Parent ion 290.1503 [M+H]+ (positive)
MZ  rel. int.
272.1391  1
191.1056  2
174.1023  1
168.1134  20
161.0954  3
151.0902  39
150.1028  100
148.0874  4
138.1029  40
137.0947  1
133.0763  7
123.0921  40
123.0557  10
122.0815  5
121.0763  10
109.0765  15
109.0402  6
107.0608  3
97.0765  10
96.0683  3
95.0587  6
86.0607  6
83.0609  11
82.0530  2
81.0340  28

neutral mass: 289.1426
formula: C15H19N3O3
rdbe: 8
smiles: C(Cc1ccco1)C(=O)NC1CCOC1c1nccn1C
name: 3-(furan-2-yl)-N-[(2S,3S)-2-(1-methyl-1H-imidazol-2-yl)oxolan-3-yl]propanamide
instrument: Bruker timsTOF Pro 2
collision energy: 40 eV
ccs: 162.6
